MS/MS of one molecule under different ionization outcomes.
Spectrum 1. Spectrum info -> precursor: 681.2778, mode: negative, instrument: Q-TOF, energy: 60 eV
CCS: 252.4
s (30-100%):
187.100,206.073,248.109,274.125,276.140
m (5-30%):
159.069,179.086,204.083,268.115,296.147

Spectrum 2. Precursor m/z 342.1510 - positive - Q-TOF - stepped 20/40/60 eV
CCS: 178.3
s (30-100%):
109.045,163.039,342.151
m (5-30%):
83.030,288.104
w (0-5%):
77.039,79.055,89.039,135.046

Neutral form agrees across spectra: 341.1425 from 681.2778 as [2M-H]-; 341.1437 from 342.1510 as [M+H]+.
1. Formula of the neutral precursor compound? C20H20FNO3
2. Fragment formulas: from the [M+H]+ precursor, 288.104 C16H15FNO3+; 163.039 C9H7O3+; 109.045 C7H6F+
3. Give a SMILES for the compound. O=C(O)Cc1cccc(C(=O)N(Cc2ccccc2F)C2CCC2)c1
